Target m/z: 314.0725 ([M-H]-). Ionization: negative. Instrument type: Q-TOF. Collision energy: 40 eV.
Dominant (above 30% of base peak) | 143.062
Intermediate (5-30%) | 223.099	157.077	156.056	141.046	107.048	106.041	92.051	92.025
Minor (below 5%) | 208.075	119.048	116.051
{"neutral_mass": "315.0790", "fragments": "143.062 C9H7N2-, 141.046 C9H5N2-, 106.041 C5H4N3-, 92.025 C4H2N3-", "formula": "C14H13N5O2S", "rdbe": "11", "smiles": "n1cc(S(=O)(=O)Nc2nccc(C)n2)cn1-c1ccccc1"}
